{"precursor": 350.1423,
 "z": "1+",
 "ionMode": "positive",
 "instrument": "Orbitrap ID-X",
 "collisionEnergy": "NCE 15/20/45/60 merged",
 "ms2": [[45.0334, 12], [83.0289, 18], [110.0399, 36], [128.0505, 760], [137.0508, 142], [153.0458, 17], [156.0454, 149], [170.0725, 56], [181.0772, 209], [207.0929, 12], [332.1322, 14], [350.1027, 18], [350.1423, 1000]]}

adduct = [M+H]+
formula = C16H17F2N5O2
fragments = 181.0772 C9H10FN2O+; 170.0725 C7H9FN3O+; 137.0508 C7H6FN2+; 110.0399 C6H5FN+
name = 5-fluoro-2-[4-(5-fluoro-4-methylpyridine-2-carbonyl)piperazin-1-yl]-6-methyl-3,4-dihydropyrimidin-4-one
smiles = Cc1cc(C(=O)N2CCN(c3nc(C)c(F)c(=O)[nH]3)CC2)ncc1F
